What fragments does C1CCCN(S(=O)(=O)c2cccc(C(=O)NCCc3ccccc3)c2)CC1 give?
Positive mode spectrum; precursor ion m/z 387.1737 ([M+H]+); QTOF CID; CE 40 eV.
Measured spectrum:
98.097|31 = C6H12N+
105.034|67 = C7H5O+
105.070|100 = C8H9+
121.029|28
168.996|54 = C7H5O3S+
190.123|39
218.118|13
266.085|54 = C13H16NO3S+
